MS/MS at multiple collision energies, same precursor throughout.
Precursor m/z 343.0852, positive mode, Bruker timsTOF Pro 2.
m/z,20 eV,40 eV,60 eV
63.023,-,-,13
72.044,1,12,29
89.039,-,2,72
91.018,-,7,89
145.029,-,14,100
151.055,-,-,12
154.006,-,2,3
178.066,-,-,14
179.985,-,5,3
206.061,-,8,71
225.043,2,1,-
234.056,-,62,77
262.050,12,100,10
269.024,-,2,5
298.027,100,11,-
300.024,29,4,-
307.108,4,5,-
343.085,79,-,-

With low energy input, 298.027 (C16H9ClNO3+) is the prominent product ion; with high energy input, 145.029 (C9H5O2+) is.
Adduct	[M+H]+
Fragments	298.027 C16H9ClNO3+, 262.050 C16H8NO3+, 234.056 C15H8NO2+, 206.061 C14H8NO+, 145.029 C9H5O2+, 89.039 C7H5+, 72.044 C3H6NO+
Formula	C18H15ClN2O3
Smiles	CN(C)C(=O)c1ccc(Cl)c(NC(=O)c2cc3ccccc3o2)c1
Name	N-[2-chloro-5-(dimethylcarbamoyl)phenyl]-1-benzofuran-2-carboxamide
